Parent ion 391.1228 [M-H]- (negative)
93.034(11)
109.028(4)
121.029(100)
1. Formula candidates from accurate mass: C20H22ClFN2O3 (-0.6 ppm), C16H21ClN8S (+0.6 ppm), C21H26ClO3P (-1.9 ppm), C12H27F2N4O2PS2 (+5.0 ppm), C11H21FN10OS2 (-6.2 ppm); 149 CHNOPSFCl formulas within 10 ppm
2. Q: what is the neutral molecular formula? C20H22ClFN2O3
3. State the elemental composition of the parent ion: C20H21ClFN2O3-
4. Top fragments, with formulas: 121.029 C7H5O2-; 109.028 C6H5O2-; 93.034 C6H5O-
5. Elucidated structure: C1COc2cc(O)ccc2CN1C(=O)NCC(C)(C)c1cccc(Cl)c1F
6. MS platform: Bruker timsTOF Pro 2
7. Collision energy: 60 eV
8. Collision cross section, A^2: 194.7
